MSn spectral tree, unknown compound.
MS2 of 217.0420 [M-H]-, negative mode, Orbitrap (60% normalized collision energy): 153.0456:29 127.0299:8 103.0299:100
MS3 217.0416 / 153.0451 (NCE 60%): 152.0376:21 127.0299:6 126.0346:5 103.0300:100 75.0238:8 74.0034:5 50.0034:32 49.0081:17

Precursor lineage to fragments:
C11H6FN2O2-, minus CHFO2 gives C10H5N2-
Formula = C11H7FN2O2
Smiles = O=C(O)c1ccc(-c2cncnc2)cc1F
